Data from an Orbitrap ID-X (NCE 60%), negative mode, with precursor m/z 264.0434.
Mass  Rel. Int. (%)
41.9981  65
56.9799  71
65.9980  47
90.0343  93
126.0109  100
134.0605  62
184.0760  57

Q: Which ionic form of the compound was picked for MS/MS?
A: [M-H]-
Q: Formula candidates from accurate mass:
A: C13H12ClNO3 (+0.4 ppm), C12H4FN7 (-2.1 ppm), C9H10F3N3OS (+3.8 ppm), C9H13F2N3S2 (-4.6 ppm); 18 CHNOPSFCl formulas within 5 ppm
Q: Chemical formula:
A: C13H12ClNO3
Q: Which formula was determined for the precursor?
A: C13H11ClNO3-
Q: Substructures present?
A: carboxylic acid; amide; benzene ring; aryl chloride
Q: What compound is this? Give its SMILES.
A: c1(Cl)cc(NC(=O)C2CC=CC2)ccc1C(=O)O
